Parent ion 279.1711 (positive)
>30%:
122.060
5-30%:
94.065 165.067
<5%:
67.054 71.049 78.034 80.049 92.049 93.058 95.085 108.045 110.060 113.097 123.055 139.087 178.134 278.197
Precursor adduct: [M+H]+
Formula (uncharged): C15H22N2O3
MS2 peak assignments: 165.067 C8H9N2O2+, 122.060 C7H8NO+, 108.045 C6H6NO+, 94.065 C6H8N+
Compute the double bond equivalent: 6
Elucidated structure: CCC1OCCCC1C(=O)NCc1ccc(OC)nc1
MS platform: Bruker timsTOF Pro 2
CE: 40 eV
Collision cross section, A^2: 170.1
